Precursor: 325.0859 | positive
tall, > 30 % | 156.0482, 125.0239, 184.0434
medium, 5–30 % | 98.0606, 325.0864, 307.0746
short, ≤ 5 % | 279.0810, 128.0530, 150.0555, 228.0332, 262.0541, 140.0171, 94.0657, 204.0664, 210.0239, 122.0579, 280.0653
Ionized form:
[M+H]+
Neutral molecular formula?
C14H16N2O5S
Identify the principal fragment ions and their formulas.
307.0746 C14H15N2O4S+, 279.0810 C13H15N2O3S+, 184.0434 C8H10NO2S+, 156.0482 C7H10NOS+, 125.0239 C6H5O3+, 98.0606 C5H8NO+
Which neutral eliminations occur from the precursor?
H2O (water) to 307.0746; CH2O2 (formic acid (or H2O + CO)) to 279.0810
Output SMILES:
N(Cc1ccc(C(=O)O)o1)C(=O)C1CSC2(C)CCC(=O)N12
Name:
5-[({7a-methyl-5-oxo-hexahydropyrrolo[2,1-b][1,3]thiazol-3-yl}formamido)methyl]furan-2-carboxylic acid
Which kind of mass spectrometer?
Bruker timsTOF Pro 2
CE:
20 eV
CCS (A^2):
165.4
